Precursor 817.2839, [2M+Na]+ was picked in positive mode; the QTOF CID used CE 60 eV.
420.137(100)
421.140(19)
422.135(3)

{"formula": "C18H24FN3O4S", "precursor_ion": "C36H48F2N6NaO8S2+"}
